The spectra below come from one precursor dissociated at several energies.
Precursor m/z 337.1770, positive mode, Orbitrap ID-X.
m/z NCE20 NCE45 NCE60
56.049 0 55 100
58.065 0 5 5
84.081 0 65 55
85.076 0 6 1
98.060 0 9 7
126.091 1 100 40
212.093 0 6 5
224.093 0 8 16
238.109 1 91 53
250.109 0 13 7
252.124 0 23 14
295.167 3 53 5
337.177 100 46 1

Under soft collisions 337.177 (C18H21N6O+) leads; under hard collisions 56.049 (C3H6N+) leads.
Note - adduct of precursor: [M+H]+. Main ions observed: 295.167 C16H19N6+; 252.124 C14H14N5+; 250.109 C14H12N5+; 238.109 C13H12N5+; 224.093 C12H10N5+; 126.091 C7H12NO+; 84.081 C5H10N+; 56.049 C3H6N+. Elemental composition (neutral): C18H20N6O. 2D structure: CC(=O)N1CCCN(c2cc(-c3ccccc3)nc3ncnn23)CC1.
